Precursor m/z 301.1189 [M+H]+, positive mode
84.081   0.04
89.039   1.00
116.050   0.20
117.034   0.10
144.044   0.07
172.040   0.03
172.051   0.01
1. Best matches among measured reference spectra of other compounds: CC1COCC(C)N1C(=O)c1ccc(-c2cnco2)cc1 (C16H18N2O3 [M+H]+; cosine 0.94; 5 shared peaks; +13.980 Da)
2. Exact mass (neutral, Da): 300.1110
3. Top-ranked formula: C16H16N2O4
4. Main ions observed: 144.044 C9H6NO+; 117.034 C8H5O+; 116.050 C8H6N+; 89.039 C7H5+; 84.081 C5H10N+
5. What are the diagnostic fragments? 84.081 = tetrahydropyridinium (piperidine type)
6. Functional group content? carboxylic acid, amide, benzene ring, piperidine
7. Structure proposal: O=C(O)C1CCCCN1C(=O)c1cccc(-c2cnco2)c1
8. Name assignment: 1-[3-(1,3-oxazol-5-yl)benzoyl]piperidine-2-carboxylic acid
9. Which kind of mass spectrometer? Bruker timsTOF Pro 2
10. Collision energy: 60 eV
11. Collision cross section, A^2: 170.5
